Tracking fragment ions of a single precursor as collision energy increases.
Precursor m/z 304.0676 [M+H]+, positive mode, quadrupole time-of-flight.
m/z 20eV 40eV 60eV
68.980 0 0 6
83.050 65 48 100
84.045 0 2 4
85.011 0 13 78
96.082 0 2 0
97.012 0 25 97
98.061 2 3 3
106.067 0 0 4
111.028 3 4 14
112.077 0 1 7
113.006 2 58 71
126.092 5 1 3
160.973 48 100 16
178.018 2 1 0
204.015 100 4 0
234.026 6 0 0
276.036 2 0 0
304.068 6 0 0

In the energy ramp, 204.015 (C7H10NO2S2+) starts as the base peak and 83.050 (C5H7O+) ends as it.
1. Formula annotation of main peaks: 204.015 C7H10NO2S2+; 160.973 C5H5O2S2+; 97.012 C5H5S+; 85.011 C4H5S+; 83.050 C5H7O+
2. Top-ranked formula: C12H17NO4S2
3. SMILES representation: Cc1csc(S(=O)(=O)N2CCOCC23CCOC3)c1
